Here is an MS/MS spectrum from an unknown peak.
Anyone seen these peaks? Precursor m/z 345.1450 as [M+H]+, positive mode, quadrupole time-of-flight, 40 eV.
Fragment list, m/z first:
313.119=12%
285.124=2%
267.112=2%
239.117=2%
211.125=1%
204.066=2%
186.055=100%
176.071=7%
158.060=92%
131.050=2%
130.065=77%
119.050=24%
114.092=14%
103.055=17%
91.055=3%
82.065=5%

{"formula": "C18H20N2O5", "groups": "carboxylic acid; amide; methoxy; benzene ring; pyrrolidine", "smiles": "COCC1(C(=O)O)CCCN1C(=O)c1ncoc1-c1ccc(C)cc1"}
